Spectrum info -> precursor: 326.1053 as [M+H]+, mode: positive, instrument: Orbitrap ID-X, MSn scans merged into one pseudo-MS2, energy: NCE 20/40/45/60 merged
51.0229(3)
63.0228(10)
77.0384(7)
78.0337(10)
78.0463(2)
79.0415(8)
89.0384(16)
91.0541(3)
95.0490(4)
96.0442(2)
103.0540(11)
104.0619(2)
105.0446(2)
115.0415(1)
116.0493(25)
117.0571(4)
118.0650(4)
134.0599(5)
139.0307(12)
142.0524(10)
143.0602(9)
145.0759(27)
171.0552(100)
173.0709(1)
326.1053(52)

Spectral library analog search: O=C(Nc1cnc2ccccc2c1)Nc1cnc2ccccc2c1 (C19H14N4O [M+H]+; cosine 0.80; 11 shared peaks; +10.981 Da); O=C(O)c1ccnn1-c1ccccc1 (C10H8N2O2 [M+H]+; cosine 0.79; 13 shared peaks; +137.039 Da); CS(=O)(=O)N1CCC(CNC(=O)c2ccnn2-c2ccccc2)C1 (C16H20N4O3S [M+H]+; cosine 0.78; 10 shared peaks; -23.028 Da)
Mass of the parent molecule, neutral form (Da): 325.0982
Possible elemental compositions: C17H16N3O2P (0.0 ppm), C18H16ClN3O (-0.5 ppm), C8H14ClF2N9O (+0.7 ppm), C9H20N5O4PS (+2.0 ppm), C7H18ClF2N5O5 (+4.8 ppm); 26 CHNOPSFCl formulas within 5 ppm
Top-ranked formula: C18H16ClN3O
What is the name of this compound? N-[2-(4-CHLOROPHENYL)ETHYL]-1-(PYRIDIN-3-YL)-1H-PYRROLE-2-CARBOXAMIDE
Q: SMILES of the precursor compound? O=C(NCCc1ccc(Cl)cc1)c1cccn1-c1cccnc1
